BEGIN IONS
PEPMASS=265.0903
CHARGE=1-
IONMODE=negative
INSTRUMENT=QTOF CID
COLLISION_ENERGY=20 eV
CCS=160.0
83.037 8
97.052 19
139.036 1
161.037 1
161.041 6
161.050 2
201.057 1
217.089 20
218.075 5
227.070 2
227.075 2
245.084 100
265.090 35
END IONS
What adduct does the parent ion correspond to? [M-H]-
What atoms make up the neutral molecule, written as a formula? C12H12F2N4O
Which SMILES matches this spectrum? Cn1cnnc1NC(=O)CCc1cc(F)ccc1F
Can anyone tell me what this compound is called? 3-(2,5-difluorophenyl)-N-(4-methyl-4H-1,2,4-triazol-3-yl)propanamide
